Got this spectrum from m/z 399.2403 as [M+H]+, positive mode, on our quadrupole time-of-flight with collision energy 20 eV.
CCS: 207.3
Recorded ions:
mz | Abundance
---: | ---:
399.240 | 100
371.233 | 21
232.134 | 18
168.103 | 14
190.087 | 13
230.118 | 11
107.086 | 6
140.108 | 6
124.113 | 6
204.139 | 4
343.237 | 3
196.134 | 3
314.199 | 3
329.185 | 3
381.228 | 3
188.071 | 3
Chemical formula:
C22H30N4O3
Structure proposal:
CC(C)Oc1ccc(-n2nnc(C(=O)N3CC4CCCC(C3)C4O)c2CC)cc1
Give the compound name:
3-{5-ethyl-1-[4-(propan-2-yloxy)phenyl]-1H-1,2,3-triazole-4-carbonyl}-3-azabicyclo[3.3.1]nonan-9-ol
